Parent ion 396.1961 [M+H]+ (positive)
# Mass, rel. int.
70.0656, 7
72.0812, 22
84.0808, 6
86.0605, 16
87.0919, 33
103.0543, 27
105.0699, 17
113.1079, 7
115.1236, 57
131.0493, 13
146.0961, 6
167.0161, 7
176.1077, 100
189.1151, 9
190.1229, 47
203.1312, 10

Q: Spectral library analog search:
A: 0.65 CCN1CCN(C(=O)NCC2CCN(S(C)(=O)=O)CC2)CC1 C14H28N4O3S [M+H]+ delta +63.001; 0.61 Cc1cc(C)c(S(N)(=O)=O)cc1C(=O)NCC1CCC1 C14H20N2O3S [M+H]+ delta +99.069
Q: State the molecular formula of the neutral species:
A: C19H29N3O4S
Q: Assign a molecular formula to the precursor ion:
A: C19H30N3O4S+
Q: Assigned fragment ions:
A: 190.1229 C12H16NO+, 176.1077 C11H14NO+, 115.1236 C6H15N2+, 103.0543 C8H7+, 87.0919 C4H11N2+
Q: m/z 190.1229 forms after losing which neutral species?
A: C7H14N2O3S
Q: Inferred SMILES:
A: CN1CCCN(C(=O)CCc2ccc(S(=O)(=O)N3CCOCC3)cc2)CC1
Q: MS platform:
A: Bruker timsTOF Pro 2
Q: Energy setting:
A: 60 eV
Q: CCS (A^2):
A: 187.2
